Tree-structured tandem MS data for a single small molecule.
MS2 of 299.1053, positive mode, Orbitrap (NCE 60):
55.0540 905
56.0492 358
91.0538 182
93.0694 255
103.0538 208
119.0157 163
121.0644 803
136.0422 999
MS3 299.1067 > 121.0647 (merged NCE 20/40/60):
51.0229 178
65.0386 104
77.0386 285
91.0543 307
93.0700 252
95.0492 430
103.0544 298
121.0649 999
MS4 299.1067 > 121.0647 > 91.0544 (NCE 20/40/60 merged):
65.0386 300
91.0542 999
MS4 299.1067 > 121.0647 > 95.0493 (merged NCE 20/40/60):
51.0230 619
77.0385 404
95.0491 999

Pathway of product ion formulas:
C13H19N2O4S+ -(C5H10N2O3S)-> C8H9O+ -(CH2O)-> C7H7+
C13H19N2O4S+ -(C5H10N2O3S)-> C8H9O+ -(C2H2)-> C6H7O+
1. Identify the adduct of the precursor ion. [M+H]+
2. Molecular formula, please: C13H18N2O4S
3. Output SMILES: O=C(NCCc1ccc(O)cc1)NC1CCS(=O)(=O)C1
